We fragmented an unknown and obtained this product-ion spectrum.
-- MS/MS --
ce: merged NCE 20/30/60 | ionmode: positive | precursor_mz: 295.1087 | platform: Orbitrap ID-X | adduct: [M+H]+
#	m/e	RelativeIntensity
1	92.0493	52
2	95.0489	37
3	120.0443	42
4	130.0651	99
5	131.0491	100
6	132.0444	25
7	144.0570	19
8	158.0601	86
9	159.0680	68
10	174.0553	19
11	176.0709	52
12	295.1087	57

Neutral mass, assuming [M+H]+: 295.1087 - 1.0073 = 294.1014 Da.
Entry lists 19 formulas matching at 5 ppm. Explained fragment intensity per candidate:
C14H15FN2O4 -0.5 ppm, 100%
C10H14N8OS +1.0 ppm, 100%
C17H14N2O3 +3.3 ppm, 100%
Fragment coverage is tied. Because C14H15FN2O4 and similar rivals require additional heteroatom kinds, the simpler C17H14N2O3 is chosen (+3.3 ppm; RDBE 12).
Fragments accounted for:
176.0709 C10H10NO2+, loss of C7H5NO
159.0680 C10H9NO+, loss of C7H6NO2
158.0601 C10H8NO+, loss of C7H7NO2
131.0491 C9H7O+, loss of C8H8N2O2
130.0651 C9H8N+, loss of C8H7NO3
120.0443 C7H6NO+, loss of C10H9NO2
92.0493 C6H6N+, loss of C11H9NO3
Ontology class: Benzopyrans / 1-benzopyrans
Our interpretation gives PHCCC (C17H14N2O3): O=C(Nc1ccccc1)C12CC1C(=NO)c1ccccc1O2
